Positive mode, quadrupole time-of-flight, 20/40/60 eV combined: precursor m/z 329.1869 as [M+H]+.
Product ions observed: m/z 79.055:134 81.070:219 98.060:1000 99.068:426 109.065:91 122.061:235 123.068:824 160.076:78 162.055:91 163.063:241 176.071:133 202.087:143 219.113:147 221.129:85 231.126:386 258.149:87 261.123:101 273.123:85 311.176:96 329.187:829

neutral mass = 328.1787
precursor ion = C19H25N2O3+
fragments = 231.126 C14H17NO2+, 219.113 C12H15N2O2+, 163.063 C9H9NO2+, 123.068 C7H9NO+, 122.061 C7H8NO+, 99.068 C5H9NO+, 98.060 C5H8NO+, 81.070 C6H9+
formula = C19H24N2O3
rdbe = 9
groups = amide, lactam, benzene ring
smiles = Cc1cc(OC2CCN(C)C2=O)ccc1NC(=O)C1CC1C1CC1
